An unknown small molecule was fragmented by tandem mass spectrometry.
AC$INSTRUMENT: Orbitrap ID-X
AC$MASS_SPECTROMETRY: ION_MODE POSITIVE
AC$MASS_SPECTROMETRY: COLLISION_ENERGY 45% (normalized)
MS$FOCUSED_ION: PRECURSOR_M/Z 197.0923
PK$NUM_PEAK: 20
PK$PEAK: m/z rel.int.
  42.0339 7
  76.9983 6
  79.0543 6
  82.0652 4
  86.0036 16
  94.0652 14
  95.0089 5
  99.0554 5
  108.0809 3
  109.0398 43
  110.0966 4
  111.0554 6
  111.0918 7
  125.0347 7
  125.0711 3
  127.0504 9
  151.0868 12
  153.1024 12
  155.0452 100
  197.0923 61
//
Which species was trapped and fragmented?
[M+H]+
Neutral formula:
C9H12N2O3
Top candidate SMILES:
Cn1c(C(=O)O)c2n(c1=O)CCCC2
